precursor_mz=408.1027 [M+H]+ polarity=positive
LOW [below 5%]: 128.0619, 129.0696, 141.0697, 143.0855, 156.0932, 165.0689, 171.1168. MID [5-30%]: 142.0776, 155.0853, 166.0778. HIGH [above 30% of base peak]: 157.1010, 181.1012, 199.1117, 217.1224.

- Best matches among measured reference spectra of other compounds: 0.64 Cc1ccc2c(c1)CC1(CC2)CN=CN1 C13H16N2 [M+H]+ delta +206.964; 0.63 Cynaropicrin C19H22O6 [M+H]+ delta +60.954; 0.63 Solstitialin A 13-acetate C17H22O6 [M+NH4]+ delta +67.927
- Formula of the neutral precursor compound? C20H22ClNO4S
- What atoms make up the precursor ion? C20H23ClNO4S+
- Resolved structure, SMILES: Cc1ccc2c(c1CCC(=O)O)CCC(NS(=O)(=O)c1ccc(Cl)cc1)C2
- Name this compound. terutroban
- Which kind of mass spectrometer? Orbitrap ID-X
- Collision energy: merged NCE 15/20/60
